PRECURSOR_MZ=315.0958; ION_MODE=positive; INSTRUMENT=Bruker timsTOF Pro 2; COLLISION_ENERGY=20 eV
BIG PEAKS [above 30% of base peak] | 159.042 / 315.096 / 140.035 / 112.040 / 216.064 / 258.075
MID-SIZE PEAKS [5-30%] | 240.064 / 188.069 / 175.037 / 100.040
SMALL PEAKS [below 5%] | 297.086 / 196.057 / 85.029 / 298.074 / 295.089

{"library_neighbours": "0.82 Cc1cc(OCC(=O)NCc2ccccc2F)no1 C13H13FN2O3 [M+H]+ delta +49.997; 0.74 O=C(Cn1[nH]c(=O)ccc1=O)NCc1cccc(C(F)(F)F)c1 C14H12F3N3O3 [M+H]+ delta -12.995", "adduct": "[M+H]+", "formula": "C14H13F3N2O3", "fragments": "297.086 C14H12F3N2O2+, 216.064 C10H9F3NO+, 188.069 C9H9F3N+, 159.042 C8H6F3+, 140.035 C6H6NO3+, 112.040 C5H6NO2+, 100.040 C4H6NO2+", "groups": "amide, benzene ring, trifluoromethyl", "smiles": "Cc1cc(OCC(=O)NCc2ccc(C(F)(F)F)cc2)no1"}
